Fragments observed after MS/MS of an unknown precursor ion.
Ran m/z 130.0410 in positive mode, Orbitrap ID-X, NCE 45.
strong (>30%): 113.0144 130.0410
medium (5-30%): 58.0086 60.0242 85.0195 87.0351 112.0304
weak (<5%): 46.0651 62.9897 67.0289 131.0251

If [M+H]+ is correct, the neutral compound is 130.0410 - 1.0073 = 129.0337 Da.
A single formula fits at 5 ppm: C4H4FN3O (-0.9 ppm; RDBE 4).
Key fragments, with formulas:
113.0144 C4H2FN2O+, loss of ammonia (H3N)
112.0304 C4H3FN3+, loss of water (H2O)
87.0351 C3H4FN2+, loss of CHNO
85.0195 C3H2FN2+, loss of CH3NO
67.0289 C3H3N2+, loss of CH2FNO
Structural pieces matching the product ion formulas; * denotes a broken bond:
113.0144 *c1[nH]c(=O)ncc1F
Assigned: 5-Fluorocytosine / C4H4FN3O / Nc1[nH]c(=O)ncc1F
Superclass/class: Pyrimidines and pyrimidine derivatives
